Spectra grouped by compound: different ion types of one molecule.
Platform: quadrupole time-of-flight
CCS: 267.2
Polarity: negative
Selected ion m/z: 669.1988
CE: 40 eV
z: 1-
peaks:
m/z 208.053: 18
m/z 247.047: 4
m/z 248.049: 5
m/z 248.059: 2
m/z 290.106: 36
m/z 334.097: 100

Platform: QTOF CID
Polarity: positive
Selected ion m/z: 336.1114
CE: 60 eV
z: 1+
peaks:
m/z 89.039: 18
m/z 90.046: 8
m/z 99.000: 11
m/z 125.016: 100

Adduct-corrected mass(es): 335.1030 from 669.1988 as [2M-H]-; 335.1041 from 336.1114 as [M+H]+.
formula: C16H18ClN3O3
fragments: from the [M+H]+ precursor, 125.016 C7H6Cl+, 90.046 C7H6+, 89.039 C7H5+
smiles: CC(C)N(Cc1cccc(Cl)c1)C(=O)Cn1cc(C(=O)O)cn1
name: 1-({[(3-chlorophenyl)methyl](propan-2-yl)carbamoyl}methyl)-1H-pyrazole-4-carboxylic acid
